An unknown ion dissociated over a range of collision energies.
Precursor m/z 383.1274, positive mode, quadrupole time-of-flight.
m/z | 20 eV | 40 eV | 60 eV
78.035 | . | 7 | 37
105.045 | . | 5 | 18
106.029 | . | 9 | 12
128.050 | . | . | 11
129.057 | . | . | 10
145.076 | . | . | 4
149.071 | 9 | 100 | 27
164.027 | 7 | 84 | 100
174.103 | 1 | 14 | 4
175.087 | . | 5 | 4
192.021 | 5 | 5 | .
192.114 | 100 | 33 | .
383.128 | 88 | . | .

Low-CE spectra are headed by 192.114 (C10H14N3O+); high-CE spectra are headed by 164.027 (C9H7ClN+).
What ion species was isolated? [M+H]+
Fragment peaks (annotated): 192.114 C10H14N3O+; 174.103 C10H12N3+; 164.027 C9H7ClN+; 149.071 C8H9N2O+; 129.057 C9H7N+; 128.050 C9H6N+; 106.029 C6H4NO+; 105.045 C6H5N2+
Candidate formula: C20H19ClN4O2
Annotated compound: 2-(5-chloro-1H-indol-3-yl)-1-[4-(pyridine-2-carbonyl)piperazin-1-yl]ethan-1-one
Inferred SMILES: [nH]1cc(CC(=O)N2CCN(C(=O)c3ccccn3)CC2)c2cc(Cl)ccc12
